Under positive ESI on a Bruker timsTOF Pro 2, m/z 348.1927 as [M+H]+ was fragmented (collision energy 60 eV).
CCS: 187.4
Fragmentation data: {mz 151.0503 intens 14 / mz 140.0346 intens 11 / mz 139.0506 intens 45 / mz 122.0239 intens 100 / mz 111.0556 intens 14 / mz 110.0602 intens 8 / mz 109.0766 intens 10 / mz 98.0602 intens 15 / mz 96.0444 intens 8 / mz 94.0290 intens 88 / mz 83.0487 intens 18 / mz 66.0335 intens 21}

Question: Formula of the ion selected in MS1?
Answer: C18H26N3O4+
Question: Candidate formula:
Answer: C18H25N3O4
Question: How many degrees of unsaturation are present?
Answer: 8
Question: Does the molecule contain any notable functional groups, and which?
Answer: amide, alcohol, pyridine, piperidine
Question: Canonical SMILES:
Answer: NC(=O)C1(O)CCN(C(=O)c2ccnc(OC3CCCCC3)c2)CC1
